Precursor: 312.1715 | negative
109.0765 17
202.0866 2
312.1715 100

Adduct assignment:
[M-H]-
Monoisotopic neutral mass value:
313.1790
Formula:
C18H23N3O2
Peak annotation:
109.0765 C6H9N2-
Structure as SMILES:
CC(=O)c1ccc(NC(=O)C(C)Cn2nc(C)c(C)c2C)cc1
Which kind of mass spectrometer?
Orbitrap ID-X
CE:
20% (normalized)
